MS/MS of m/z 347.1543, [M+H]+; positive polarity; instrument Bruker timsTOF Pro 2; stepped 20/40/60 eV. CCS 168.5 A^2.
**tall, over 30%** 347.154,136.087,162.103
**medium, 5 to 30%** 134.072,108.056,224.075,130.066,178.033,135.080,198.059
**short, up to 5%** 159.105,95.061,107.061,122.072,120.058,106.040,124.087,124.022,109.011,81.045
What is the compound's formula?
C17H22N4O2S
Which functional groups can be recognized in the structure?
aniline nitrogen, benzene ring
Assigned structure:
CCS(=O)(=O)c1ccccc1N1CCCN(c2cccnn2)CC1
